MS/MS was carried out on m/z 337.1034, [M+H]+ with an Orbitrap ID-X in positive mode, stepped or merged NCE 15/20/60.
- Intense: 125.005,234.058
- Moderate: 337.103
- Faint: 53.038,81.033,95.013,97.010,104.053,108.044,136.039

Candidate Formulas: C16H20N2O2S2 (-1.5 ppm), C16H17F5S (-2.9 ppm), C11H20F3O6P (+3.5 ppm); 47 CHNOPSFCl formulas within 5 ppm
Formula: C16H20N2O2S2
Smiles: C1CSCCN1C(CNC(=O)c1cc(C)cs1)c1ccco1
